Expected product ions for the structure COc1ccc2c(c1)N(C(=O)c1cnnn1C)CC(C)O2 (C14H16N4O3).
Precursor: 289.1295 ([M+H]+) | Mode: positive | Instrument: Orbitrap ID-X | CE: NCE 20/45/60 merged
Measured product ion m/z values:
m/z 289.130 [100] C14H17N4O3+, 178.086 [24] C10H12NO2+, 139.061 [16] C5H7N4O+, 150.055 [14] C8H8NO2+, 216.064 [14], 164.034 [13] C8H6NO3+, 163.062 [13], 247.083 [8] C11H11N4O3+, 136.039 [6] C7H6NO2+, 190.061 [6], 205.085 [5], 229.097 [5], 123.044 [4] C7H7O2+, 199.061 [3] C10H7N4O+, 68.049 [3] C4H6N+, 84.055 [3] C3H6N3+, 151.075 [3] C9H11O2+, 95.049 [2] C6H7O+, 137.059 [2] C8H9O2+, 177.079 [2] C10H11NO2+.
